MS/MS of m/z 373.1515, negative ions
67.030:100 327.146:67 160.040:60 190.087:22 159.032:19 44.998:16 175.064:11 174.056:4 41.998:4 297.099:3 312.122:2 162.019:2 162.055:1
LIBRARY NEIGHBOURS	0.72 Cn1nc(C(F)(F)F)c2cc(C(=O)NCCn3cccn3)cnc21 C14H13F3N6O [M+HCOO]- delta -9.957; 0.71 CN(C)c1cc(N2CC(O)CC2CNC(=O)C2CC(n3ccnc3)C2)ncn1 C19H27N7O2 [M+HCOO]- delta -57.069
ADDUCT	[M+HCOO]-
FORMULA	C17H20N4O3
SMILES	COc1ccc(OC)c2c1cc(C(=O)NCCn1ccnc1)n2C
INSTRUMENT	Orbitrap ID-X, MSn scans merged into one pseudo-MS2
COLLISION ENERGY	NCE 15/20/40/60 merged
